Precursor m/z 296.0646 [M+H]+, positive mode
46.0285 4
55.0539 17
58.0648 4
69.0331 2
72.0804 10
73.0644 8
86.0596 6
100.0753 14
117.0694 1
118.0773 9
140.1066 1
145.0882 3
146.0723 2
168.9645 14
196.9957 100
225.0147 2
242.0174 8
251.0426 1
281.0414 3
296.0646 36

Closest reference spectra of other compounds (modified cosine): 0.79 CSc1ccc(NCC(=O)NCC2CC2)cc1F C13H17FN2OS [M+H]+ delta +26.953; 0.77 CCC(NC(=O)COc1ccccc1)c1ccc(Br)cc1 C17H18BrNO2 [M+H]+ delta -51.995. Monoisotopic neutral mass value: 295.0572. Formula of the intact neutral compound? C14H18BrNO. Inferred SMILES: CC1(C)COC(C(C)(C)c2ccc(Br)cc2)=N1. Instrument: Orbitrap ID-X. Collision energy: NCE 45%.
